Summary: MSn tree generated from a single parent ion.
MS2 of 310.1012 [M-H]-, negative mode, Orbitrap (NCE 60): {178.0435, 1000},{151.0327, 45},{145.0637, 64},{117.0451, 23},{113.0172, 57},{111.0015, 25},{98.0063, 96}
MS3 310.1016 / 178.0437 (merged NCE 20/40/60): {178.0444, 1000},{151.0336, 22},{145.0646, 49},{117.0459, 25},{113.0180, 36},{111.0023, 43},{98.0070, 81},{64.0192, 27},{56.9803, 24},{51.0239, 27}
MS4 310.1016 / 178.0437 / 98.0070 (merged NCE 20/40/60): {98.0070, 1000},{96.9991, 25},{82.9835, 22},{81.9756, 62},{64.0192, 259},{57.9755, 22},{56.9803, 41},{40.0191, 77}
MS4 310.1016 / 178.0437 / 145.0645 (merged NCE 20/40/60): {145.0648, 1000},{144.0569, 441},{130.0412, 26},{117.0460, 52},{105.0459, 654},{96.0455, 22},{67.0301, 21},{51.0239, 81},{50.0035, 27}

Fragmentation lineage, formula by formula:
C17H16N3OS-, minus C9H8O gives C8H8N3S-, minus HS gives C8H7N3-
Question: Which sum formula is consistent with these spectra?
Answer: C17H17N3OS
Question: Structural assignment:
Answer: Cc1sc(-c2ccn[nH]2)cc1NC(=O)CCc1ccccc1
Question: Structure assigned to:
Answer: N-[2-METHYL-5-(1H-PYRAZOL-5-YL)THIOPHEN-3-YL]-3-PHENYLPROPANAMIDE
